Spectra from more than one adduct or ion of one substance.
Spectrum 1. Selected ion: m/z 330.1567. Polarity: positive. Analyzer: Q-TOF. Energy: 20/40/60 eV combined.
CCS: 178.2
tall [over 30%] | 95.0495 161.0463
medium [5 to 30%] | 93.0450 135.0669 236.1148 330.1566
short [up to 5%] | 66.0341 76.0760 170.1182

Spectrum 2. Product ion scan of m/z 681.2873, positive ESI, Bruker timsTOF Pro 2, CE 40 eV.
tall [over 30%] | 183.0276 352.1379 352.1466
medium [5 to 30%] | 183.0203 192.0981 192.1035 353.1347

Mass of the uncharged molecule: 329.1494 from 330.1567 as [M+H]+; 329.1490 from 681.2873 as [2M+Na]+.
Which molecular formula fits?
C16H19N5O3
Product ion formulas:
from the [2M+Na]+ precursor, 352.1379 C16H19N5NaO3+; 183.0276 C7H4N4NaO+
Canonical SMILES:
COCCN(Cc1ccc(C)o1)C(=O)Nc1nnc2ccccn12
